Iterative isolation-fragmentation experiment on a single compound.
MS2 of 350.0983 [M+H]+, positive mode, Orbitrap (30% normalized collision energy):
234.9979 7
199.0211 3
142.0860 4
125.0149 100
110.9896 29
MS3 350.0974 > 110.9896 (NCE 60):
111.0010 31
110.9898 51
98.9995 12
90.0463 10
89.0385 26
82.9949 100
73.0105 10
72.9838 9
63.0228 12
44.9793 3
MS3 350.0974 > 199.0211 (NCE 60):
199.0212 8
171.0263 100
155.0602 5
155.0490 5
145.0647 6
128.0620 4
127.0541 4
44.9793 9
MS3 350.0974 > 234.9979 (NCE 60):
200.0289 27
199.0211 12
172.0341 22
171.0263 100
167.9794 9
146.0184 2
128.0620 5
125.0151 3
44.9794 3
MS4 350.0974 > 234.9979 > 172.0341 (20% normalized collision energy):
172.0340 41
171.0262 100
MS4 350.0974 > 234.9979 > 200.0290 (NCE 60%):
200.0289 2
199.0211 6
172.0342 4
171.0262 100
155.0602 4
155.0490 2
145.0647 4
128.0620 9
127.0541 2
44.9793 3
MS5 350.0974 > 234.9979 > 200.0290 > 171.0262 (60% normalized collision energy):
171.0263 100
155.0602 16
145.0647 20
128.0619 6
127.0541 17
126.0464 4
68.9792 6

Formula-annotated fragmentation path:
C18H21ClNO2S+ -(C13H18ClNO)-> C5H3OS+
Formula	C18H20ClNO2S
Smiles	O=C(c1ccsc1)N1CCC(COCc2ccc(Cl)cc2)CC1
